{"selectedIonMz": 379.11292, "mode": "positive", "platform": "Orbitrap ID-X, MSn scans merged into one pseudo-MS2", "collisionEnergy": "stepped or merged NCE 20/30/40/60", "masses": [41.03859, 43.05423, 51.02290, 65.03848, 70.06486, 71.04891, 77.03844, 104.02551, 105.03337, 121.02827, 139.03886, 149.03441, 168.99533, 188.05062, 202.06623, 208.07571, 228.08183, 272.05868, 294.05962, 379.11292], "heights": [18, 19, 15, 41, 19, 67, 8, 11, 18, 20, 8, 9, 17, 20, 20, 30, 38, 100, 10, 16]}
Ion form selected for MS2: [M+H]+. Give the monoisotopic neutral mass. 378.1050. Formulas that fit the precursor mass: C12H23N6O2PS2 (-1.3 ppm), C18H19FN2O4S (+1.8 ppm), C15H26ClF3OS2 (-2.4 ppm), C10H24ClN4O7P (-3.9 ppm); 74 CHNOPSFCl formulas within 5 ppm. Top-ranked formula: C18H19FN2O4S. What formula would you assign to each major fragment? 228.08183 C14H11FNO+, 208.07571 C14H10NO+, 71.04891 C4H7O+, 70.06486 C4H8N+, 43.05423 C3H7+. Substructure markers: 105.03337 = benzoyl; 77.03844 = phenyl. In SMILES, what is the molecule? Cc1cc(NC(=O)c2cccc(S(=O)(=O)NC3CCOC3)c2)ccc1F.
